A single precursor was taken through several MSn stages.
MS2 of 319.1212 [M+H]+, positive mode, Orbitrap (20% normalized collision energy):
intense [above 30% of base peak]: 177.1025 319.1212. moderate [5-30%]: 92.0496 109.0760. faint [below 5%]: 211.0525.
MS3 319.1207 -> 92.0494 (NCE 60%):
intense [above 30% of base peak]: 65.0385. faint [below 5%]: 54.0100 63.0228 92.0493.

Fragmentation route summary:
C17H20ClN2O2+ -(C11H14ClNO2)-> C6H6N+
{"formula": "C17H19ClN2O2", "smiles": "Cc1cc(Cl)ccc1OCCCC(=O)NCc1cccnc1", "name": "4-(4-chloro-2-methylphenoxy)-N-(pyridin-3-ylmethyl)butanamide"}
